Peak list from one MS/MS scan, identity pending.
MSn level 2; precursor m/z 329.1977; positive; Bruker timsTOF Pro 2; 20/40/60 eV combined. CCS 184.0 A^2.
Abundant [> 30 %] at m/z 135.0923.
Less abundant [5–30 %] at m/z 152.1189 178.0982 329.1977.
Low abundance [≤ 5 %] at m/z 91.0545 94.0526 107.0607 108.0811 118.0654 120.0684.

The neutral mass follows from [M+H]+ as 329.1977 - 1.0073 = 328.1904 Da.
Neutral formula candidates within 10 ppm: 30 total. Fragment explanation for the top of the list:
C18H24N4O2 +1.5 ppm, 100%
C15H25FN4O3 -2.0 ppm, 100%
C13H25ClN8 +4.1 ppm, 100%
C11H21FN10O +6.2 ppm, 100%
C15H28N4O2S -8.8 ppm, 100%
Tie-break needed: C18H24N4O2 = C13H25ClN8 on fragment coverage. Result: C18H24N4O2 (+1.5 ppm, RDBE 9).
Fragment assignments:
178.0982 C9H12N3O+, loss of C9H13NO
152.1189 C8H14N3+, loss of C10H11NO2
135.0923 C8H11N2+, loss of C10H14N2O2
91.0545 C7H7+, loss of C11H18N4O2; benzyl/tropylium
Possible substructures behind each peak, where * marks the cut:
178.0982 *C(=O)NCc1cn2c(n1)CCCC2
152.1189 *NCc1cn2c(n1)CCCC2
135.0923 *Cc1cn2c(n1)CCCC2
91.0545 *Cc1ccccc1*
Solution: 1-[(2-ethoxyphenyl)methyl]-3-({5H,6H,7H,8H-imidazo[1,2-a]pyridin-2-yl}methyl)urea (C18H24N4O2), SMILES CCOc1ccccc1CNC(=O)NCc1cn2c(n1)CCCC2.
